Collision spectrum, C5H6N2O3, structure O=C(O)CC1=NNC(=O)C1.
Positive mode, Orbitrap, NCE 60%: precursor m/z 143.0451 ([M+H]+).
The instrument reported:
```
42.034 / 5
44.013 / 3
54.034 / 2
55.018 / 15
67.018 / 100
69.045 / 5
97.040 / 95
115.050 / 49
```
